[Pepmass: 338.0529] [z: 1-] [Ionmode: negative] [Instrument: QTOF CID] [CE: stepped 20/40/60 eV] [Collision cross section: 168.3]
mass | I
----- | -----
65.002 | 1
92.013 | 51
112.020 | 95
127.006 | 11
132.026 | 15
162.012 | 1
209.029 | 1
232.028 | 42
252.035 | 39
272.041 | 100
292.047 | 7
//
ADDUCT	[M+HCOO]-
CANDIDATE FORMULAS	C11H11ClF3N3O (+1.4 ppm), C11H17Cl2N3S (+9.1 ppm), C12H14F3NS2 (+9.3 ppm); 48 CHNOPSFCl formulas within 10 ppm
FORMULA	C11H11ClF3N3O
FRAGMENTS	272.041 C11H9ClF2N3O-, 232.028 C11H7ClN3O-, 92.013 C5H2NO-
SMILES	NC(=O)C1CN(c2ccc(Cl)cn2)CC1C(F)(F)F
